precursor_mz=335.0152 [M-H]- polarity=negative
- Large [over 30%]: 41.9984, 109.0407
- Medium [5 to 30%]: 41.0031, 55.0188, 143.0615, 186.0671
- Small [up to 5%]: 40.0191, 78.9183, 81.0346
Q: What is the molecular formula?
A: C13H13BrN4O2
Q: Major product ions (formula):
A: 109.0407 C5H5N2O-, 55.0188 C3H3O-, 41.9984 CNO-, 41.0031 C2HO-, 40.0191 C2H2N-
Q: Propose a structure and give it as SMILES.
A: Cc1ccc(=O)n(CCNC(=O)c2cncc(Br)c2)n1
Q: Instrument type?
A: Orbitrap ID-X, MSn scans merged into one pseudo-MS2
Q: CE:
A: merged NCE 20/30/40/60
